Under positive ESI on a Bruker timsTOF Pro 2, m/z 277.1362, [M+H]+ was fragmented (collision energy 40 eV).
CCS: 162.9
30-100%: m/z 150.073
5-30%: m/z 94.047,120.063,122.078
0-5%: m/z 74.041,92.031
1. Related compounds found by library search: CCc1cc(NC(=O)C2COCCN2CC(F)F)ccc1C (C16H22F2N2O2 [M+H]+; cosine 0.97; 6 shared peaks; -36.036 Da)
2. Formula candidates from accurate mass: C12H18F2N2O3 (+1.4 ppm), C17H21ClO (+3.0 ppm), C13H25O2PS (-8.6 ppm), C10H18ClFN6 (+8.6 ppm); 21 CHNOPSFCl formulas within 10 ppm
3. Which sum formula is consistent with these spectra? C12H18F2N2O3
4. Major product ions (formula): 150.073 C6H10F2NO+; 122.078 C5H10F2N+; 120.063 C5H8F2N+
5. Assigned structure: O=C(NC1C2COCC21)C1COCCN1CC(F)F
